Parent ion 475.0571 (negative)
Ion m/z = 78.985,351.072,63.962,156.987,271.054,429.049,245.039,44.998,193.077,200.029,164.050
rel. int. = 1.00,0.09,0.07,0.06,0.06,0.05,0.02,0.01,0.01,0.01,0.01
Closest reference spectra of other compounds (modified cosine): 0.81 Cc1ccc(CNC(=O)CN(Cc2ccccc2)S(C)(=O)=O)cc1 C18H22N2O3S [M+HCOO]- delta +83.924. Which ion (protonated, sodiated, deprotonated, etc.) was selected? [M+HCOO]-. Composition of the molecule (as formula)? C18H20ClFN2O3S2. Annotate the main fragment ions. 63.962 O2S-. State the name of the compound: N-{2-[(3-chlorobenzyl)sulfanyl]ethyl}-2-[4-fluoro(methylsulfonyl)anilino]acetamide. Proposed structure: c1(F)ccc(N(CC(=O)NCCSCc2cccc(Cl)c2)S(C)(=O)=O)cc1. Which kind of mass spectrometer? Orbitrap ID-X. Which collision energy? NCE 20.
